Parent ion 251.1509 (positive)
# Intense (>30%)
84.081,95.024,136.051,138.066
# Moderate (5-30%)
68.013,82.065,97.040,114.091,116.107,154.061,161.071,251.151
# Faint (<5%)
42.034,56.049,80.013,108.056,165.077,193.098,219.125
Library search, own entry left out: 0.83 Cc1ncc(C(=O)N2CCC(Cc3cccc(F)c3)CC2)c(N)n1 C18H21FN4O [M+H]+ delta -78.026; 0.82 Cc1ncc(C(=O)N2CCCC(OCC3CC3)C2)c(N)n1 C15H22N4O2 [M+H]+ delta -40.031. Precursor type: [M+H]+. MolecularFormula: C12H18N4O2. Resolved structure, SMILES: COC1CCCN(C(=O)c2cnc(C)nc2N)C1. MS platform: Orbitrap ID-X. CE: NCE 45.
